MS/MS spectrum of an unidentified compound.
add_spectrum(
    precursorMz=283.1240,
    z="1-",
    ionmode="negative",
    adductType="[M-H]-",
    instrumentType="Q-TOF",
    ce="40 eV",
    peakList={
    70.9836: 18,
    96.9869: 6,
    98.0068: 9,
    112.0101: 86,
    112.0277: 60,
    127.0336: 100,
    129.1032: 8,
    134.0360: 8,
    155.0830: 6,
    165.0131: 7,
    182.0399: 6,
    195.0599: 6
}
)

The [M-H]- assignment implies a neutral mass of 283.1240 + 1.0073 = 284.1313 Da.
Even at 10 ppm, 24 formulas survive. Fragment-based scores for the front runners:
C9H21FN4O3S -2.0 ppm, 90%
C12H20N4O2S +2.0 ppm, 100%
C10H25N2O3PS -3.8 ppm, 90%
C10H22FN2O4P +4.1 ppm, 87%
With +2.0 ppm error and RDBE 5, C12H20N4O2S fits the fragments better than the alternatives.
Proposed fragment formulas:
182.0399 C7H8N3OS-, loss of C5H11NO
165.0131 C7H5N2OS-, loss of C5H14N2O
129.1032 C6H13N2O-, loss of C6H6N2OS
127.0336 C5H7N2S-, loss of C7H12N2O2
112.0277 C4H4N2O2-, loss of C8H15N2S
112.0101 C4H4N2S-, loss of C8H15N2O2
98.0068 C4H4NS-, loss of C8H15N3O2
Q: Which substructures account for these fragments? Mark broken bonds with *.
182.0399 *C(*)NC(=O)c1c(C)nsc1NC
129.1032 *NC(C(=O)NC)C(C)C
127.0336 *c1c(C)nsc1NC
112.0277 *C(=O)NC(*)C(=O)NC
The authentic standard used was N,3-dimethyl-2-{[3-methyl-5-(methylamino)-1,2-thiazol-4-yl]formamido}butanamide, C12H20N4O2S, SMILES N(C)C(=O)C(NC(=O)c1c(C)nsc1NC)C(C)C.
Record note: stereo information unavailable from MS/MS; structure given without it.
